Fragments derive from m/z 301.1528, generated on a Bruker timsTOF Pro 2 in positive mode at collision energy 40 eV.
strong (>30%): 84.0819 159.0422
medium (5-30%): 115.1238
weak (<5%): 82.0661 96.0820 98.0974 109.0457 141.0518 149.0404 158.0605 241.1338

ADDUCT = [M+H]+
FORMULA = C15H19F3N2O
SMILES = CNCC1CCN(C(=O)Cc2cccc(C(F)(F)F)c2)C1
